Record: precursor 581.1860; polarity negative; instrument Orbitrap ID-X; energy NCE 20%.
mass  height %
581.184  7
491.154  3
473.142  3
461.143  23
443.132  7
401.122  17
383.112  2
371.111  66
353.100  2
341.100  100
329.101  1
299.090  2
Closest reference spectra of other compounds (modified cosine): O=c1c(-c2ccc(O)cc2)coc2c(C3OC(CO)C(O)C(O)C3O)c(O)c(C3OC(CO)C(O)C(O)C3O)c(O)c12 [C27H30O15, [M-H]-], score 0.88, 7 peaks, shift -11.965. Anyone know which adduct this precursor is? [M-H]-. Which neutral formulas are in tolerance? C30H38ClF2O3PS (-0.5 ppm), C27H34O14 (-2.7 ppm), C20H34ClF3N4O10 (+3.0 ppm), C29H40Cl2N2O2S2 (+4.2 ppm), C22H39ClF3N2O6PS (+4.4 ppm); 357 CHNOPSFCl formulas within 5 ppm. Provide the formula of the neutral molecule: C27H34O14. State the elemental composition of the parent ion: C27H33O14-. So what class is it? Phenylpropanoids and polyketides > Linear 1,3-diarylpropanoids > Chalcones and dihydrochalcones. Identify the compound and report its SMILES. c1(C2OC(CO)C(O)C(O)C2O)c(O)c(C(=O)CCc2ccccc2)c(O)c(C2OC(CO)C(O)C(O)C2O)c1O.
